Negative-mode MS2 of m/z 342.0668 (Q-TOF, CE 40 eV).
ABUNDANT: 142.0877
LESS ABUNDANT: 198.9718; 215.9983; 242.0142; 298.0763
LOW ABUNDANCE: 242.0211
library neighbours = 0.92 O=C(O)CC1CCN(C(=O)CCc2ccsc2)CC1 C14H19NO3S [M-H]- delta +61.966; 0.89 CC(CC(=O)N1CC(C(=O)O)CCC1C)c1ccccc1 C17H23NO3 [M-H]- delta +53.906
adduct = [M-H]-
neutral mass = 343.0742
candidate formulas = C15H19ClNO4P (+0.2 ppm), C16H19Cl2NO3 (-0.4 ppm), C12H12ClF2N7O (-5.6 ppm); 90 CHNOPSFCl formulas within 10 ppm
formula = C16H19Cl2NO3
fragments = 298.0763 C15H18Cl2NO-, 198.9718 C9H5Cl2O-, 142.0877 C7H12NO2-
groups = carboxylic acid; amide; benzene ring; piperidine; aryl chloride
smiles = CC1CCC(C(=O)O)CN1C(=O)CCc1ccc(Cl)c(Cl)c1
